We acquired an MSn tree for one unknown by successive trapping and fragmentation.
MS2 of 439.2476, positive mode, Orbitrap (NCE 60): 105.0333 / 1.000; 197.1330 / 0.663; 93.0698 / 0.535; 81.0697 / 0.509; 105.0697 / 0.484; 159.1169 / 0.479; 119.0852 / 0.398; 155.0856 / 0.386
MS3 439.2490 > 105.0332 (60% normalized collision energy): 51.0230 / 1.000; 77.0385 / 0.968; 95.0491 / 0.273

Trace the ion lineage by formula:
C27H35O5+ -(C20H30O4)-> C7H5O+
Question: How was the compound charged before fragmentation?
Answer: [M+H-H2O]+
Question: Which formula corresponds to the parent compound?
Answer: C27H36O6
Question: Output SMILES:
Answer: C=C1C(O)C(OC(=O)c2ccccc2)C2C(C)(C(=O)O)CCCC2(C)C1CCC(C)=CCO
